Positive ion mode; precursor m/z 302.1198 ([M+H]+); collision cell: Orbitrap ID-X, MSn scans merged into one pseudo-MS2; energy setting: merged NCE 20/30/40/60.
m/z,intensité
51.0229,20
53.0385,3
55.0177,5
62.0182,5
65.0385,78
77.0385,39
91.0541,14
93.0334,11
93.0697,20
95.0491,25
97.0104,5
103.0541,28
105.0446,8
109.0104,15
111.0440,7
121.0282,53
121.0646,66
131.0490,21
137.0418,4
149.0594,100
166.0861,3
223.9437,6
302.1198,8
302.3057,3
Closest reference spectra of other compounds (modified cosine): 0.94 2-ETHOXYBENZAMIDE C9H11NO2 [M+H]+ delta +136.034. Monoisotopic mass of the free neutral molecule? 301.1136. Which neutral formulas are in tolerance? C11H22Cl2FN3O (+0.4 ppm), C12H20ClN5S (-0.9 ppm), C17H19NO2S (-3.7 ppm), C8H21FN5O2PS (-4.1 ppm); 22 CHNOPSFCl formulas within 5 ppm. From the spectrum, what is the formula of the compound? C17H19NO2S. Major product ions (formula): 149.0594 C9H9O2+, 131.0490 C9H7O+, 121.0646 C8H9O+, 121.0282 C7H5O2+, 103.0541 C8H7+, 95.0491 C6H7O+, 77.0385 C6H5+, 65.0385 C5H5+. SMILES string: CCOc1ccccc1C(=O)NCC1(c2cccs2)CC1.
